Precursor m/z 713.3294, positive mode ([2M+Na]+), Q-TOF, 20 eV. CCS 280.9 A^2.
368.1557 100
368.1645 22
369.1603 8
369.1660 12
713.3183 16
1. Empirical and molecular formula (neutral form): C18H23N3O4
2. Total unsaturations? 9
